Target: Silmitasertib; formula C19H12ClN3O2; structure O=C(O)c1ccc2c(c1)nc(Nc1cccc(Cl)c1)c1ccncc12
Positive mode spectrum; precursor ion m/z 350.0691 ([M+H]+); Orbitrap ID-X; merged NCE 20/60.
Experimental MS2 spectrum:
170.0604 : 16; 179.0607 : 51 <C12H7N2+>; 195.0556 : 14 <C12H7N2O+>; 197.0712 : 13 <C12H9N2O+>; 223.0508 : 47 <C13H7N2O2+>; 241.0612 : 63; 314.0931 : 28 <C19H12N3O2+>; 350.0692 : 100 <C19H13ClN3O2+>.
